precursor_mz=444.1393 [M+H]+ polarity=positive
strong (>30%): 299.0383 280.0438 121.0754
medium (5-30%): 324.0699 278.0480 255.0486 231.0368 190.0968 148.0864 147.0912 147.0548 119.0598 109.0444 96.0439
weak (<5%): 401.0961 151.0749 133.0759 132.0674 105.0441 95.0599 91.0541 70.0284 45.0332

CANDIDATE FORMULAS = C12H27ClFN3O11 (+0.5 ppm), C21H20F2N5O2P (-0.6 ppm), C20H16F3N7O2 (+0.6 ppm), C25H21F4NS (-2.4 ppm), C13H27FN7O3PS2 (-4.1 ppm); 117 CHNOPSFCl formulas within 5 ppm
FORMULA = C20H16F3N7O2
NAME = 1-[5-(FURAN-2-YL)-7-(TRIFLUOROMETHYL)-[1,2,4]TRIAZOLO[1,5-A]PYRIMIDINE-2-CARBONYL]-4-(PYRIDIN-2-YL)PIPERAZINE
SMILES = O=C(c1nc2nc(-c3ccco3)cc(C(F)(F)F)n2n1)N1CCN(c2ccccn2)CC1
INSTRUMENT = Orbitrap ID-X
COLLISION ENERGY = NCE 60
